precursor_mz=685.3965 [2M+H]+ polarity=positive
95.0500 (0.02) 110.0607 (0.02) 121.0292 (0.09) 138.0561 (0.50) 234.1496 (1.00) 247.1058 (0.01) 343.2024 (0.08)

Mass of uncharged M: 342.1943
What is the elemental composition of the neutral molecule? C20H26N2O3
Which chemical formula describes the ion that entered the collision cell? C40H53N4O6+
Major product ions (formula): 343.2024 C20H27N2O3+, 234.1496 C14H20NO2+, 138.0561 C7H8NO2+, 121.0292 C7H5O2+
Which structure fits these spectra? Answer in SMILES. Cc1noc(C)c1COc1ccc(C(=O)NC2CCCCCC2)cc1
Which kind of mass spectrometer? Bruker timsTOF Pro 2
Collision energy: 60 eV
Collision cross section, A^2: 262.0
